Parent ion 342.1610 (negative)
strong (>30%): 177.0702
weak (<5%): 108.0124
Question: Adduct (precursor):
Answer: [M-H]-
Question: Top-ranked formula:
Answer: C14H25N5O3S
Question: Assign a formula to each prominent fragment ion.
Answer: 177.0702 C6H13N2O2S-, 108.0124 C2H6NO2S-
Question: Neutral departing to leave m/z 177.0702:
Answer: C8H11N3O
Question: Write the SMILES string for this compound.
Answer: CCNS(=O)(=O)C1CCN(C(=O)Nc2cnn(C(C)(C)C)c2)C1
Question: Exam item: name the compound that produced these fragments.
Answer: N-(1-tert-butyl-1H-pyrazol-4-yl)-3-(ethylsulfamoyl)pyrrolidine-1-carboxamide
Question: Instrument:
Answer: Bruker timsTOF Pro 2
Question: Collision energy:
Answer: 20 eV
Question: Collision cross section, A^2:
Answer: 197.0
